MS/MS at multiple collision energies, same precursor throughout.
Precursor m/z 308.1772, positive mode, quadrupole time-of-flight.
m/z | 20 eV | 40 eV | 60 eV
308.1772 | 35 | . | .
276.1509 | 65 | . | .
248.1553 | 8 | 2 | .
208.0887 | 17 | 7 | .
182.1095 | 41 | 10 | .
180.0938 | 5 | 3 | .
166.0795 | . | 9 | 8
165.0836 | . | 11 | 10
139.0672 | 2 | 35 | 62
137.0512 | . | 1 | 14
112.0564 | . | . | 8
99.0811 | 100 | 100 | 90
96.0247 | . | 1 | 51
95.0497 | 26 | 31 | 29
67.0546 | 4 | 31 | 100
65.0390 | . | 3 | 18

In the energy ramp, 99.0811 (C6H11O+) starts as the base peak and 67.0546 (C5H7+) ends as it.
Adduct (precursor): [M+H]+. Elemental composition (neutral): C16H22FN3O2. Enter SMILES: COC1(C(=O)N2CCN(c3ccc(F)cn3)CC2)CCCC1.
